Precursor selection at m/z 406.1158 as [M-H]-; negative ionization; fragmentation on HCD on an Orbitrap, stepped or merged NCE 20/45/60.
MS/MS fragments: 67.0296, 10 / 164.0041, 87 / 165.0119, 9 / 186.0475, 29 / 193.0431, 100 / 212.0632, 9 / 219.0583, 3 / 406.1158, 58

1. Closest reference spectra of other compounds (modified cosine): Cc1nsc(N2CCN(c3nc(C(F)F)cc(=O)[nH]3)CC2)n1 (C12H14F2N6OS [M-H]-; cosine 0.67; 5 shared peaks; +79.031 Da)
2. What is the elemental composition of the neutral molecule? C18H19F2N5O2S
3. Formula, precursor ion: C18H18F2N5O2S-
4. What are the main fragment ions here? 67.0296 C3H3N2-
5. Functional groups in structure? benzene ring; piperazine; thiazole; pyrimidine
6. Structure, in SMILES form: CCOc1cccc2sc(N3CCN(c4nc(C(F)F)cc(=O)[nH]4)CC3)nc12
